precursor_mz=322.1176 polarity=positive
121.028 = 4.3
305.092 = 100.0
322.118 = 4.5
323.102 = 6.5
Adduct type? [M+H]+
What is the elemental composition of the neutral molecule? C18H15N3O3
Deduce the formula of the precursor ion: C18H16N3O3+
Which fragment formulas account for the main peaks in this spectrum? 305.092 C18H13N2O3+
How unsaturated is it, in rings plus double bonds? 13
Proposed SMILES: Cn1c(=O)cc(C(=O)Nc2ccc(C(N)=O)cc2)c2ccccc21
Instrument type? Orbitrap ID-X
CE: NCE 20%
